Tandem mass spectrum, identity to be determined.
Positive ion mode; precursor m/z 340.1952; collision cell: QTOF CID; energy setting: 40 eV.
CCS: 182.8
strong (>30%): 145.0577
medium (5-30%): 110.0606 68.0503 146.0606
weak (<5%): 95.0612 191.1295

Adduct [M+H]+ -> M = 340.1952 - 1.0073 = 339.1879 Da
Formula: C16H23F2N5O, +2.5 ppm, RDBE 7 (one of 25 candidates at 10 ppm).
Main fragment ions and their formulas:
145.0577 C6H7F2N2+, loss of C10H17N3O
110.0606 C6H8NO+, loss of C10H16F2N4
68.0503 C4H6N+, loss of C12H18F2N4O
Best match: Cc1noc(C)c1CN1CCN(Cc2cn(C)nc2C(F)F)CC1 [C16H23F2N5O]
